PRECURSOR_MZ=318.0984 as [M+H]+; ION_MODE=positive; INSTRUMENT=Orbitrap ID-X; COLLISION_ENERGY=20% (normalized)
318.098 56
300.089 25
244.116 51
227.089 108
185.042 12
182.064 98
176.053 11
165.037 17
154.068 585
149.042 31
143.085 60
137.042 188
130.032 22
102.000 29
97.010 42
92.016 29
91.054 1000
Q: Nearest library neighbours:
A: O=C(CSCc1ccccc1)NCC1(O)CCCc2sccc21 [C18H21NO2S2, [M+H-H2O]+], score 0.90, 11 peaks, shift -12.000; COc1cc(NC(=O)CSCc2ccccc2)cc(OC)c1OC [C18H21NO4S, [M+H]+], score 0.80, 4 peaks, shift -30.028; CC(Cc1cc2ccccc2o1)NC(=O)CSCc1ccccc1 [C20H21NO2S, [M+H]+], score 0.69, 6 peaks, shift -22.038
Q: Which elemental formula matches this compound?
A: C17H19NOS2
Q: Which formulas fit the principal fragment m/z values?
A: 182.064 C9H12NOS+, 154.068 C8H12NS+, 149.042 C9H9S+, 137.042 C8H9S+, 97.010 C5H5S+, 91.054 C7H7+
Q: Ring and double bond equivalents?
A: 9
Q: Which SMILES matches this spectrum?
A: O=C(CSCc1ccccc1)NCC1(c2ccsc2)CC1
